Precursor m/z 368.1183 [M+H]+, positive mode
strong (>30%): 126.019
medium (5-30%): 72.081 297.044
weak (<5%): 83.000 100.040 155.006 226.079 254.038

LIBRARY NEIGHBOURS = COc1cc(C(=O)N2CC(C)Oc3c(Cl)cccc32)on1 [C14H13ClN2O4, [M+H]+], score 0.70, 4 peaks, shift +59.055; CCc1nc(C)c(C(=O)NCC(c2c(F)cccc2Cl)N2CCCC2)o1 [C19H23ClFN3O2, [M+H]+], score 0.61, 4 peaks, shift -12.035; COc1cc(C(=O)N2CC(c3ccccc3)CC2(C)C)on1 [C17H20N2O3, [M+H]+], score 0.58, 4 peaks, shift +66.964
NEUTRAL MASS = 367.1099
CANDIDATE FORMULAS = C23H14FN3O (-2.9 ppm), C17H19ClFN3O3 (+3.1 ppm), C11H20ClFN7O2P (+5.9 ppm); 111 CHNOPSFCl formulas within 10 ppm
FORMULA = C17H19ClFN3O3
SMILES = COc1cc(C(=O)NCC(c2c(F)cccc2Cl)N2CCCC2)on1
INSTRUMENT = Bruker timsTOF Pro 2
COLLISION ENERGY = 40 eV
CCS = 182.1
